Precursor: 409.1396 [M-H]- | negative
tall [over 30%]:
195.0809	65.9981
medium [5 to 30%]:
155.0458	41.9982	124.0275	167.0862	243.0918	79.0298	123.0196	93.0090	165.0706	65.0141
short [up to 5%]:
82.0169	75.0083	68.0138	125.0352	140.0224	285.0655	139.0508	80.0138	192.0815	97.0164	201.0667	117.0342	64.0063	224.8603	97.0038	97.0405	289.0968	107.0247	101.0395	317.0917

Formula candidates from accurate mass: C15H25ClF2N6OS (+0.4 ppm), C22H22N2O6 (-2.2 ppm), C18H19ClN10 (-3.4 ppm); 85 CHNOPSFCl formulas within 5 ppm. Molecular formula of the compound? C22H22N2O6. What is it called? Darusentan. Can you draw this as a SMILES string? COc1cc(OC)nc(OC(C(=O)O)C(OC)(c2ccccc2)c2ccccc2)n1. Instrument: Orbitrap ID-X. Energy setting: NCE 60.
